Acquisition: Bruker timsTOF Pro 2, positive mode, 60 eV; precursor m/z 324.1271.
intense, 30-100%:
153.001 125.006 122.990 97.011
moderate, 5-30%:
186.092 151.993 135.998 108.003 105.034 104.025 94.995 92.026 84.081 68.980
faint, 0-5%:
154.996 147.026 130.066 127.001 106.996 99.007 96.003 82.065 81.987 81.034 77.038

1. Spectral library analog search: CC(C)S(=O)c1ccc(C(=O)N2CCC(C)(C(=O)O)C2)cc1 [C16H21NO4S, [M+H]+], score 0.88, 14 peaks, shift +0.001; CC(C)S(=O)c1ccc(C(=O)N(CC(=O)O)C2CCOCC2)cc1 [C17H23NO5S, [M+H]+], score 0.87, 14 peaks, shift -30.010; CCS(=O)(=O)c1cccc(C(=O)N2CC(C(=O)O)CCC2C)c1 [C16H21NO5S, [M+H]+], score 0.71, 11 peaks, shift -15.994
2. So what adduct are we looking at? [M+H]+
3. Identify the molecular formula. C16H21NO4S
4. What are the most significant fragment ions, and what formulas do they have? 153.001 C7H5O2S+; 135.998 C7H4OS+; 125.006 C6H5OS+; 122.990 C6H3OS+; 97.011 C5H5S+
5. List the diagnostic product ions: 105.034 = benzoyl, 84.081 = tetrahydropyridinium (piperidine type)
6. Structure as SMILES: CC(C)S(=O)c1ccc(C(=O)N2CCCCC2C(=O)O)cc1
